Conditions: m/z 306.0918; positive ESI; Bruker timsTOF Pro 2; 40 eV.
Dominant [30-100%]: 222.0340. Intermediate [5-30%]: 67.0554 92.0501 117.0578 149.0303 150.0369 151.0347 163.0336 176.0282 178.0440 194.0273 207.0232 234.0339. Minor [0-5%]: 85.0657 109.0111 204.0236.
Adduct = [M+H]+
Formula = C14H15N3O3S
Smiles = O=C(O)c1cnc(C=Cc2ccnn2C2CCOCC2)s1
